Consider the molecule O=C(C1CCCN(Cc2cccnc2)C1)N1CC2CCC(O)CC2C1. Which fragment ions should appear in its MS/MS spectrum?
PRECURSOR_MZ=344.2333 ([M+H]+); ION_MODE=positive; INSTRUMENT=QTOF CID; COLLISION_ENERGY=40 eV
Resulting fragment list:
92.050 / 50 C6H6N+;
94.066 / 46 C6H8N+;
107.086 / 16 C8H11+;
110.060 / 13 C6H8NO+;
124.113 / 23 C8H14N+;
135.092 / 15 C8H11N2+;
140.107 / 10 C8H14NO+;
142.123 / 25 C8H16NO+;
150.092 / 7 C9H12NO+;
168.102 / 79 C9H14NO2+;
175.123 / 100 C11H15N2+;
196.134 / 11 C11H18NO2+;
203.118 / 61 C12H15N2O+;
251.176 / 87 C14H23N2O2+;
344.234 / 35 C20H30N3O2+
Ion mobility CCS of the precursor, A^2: 189.6
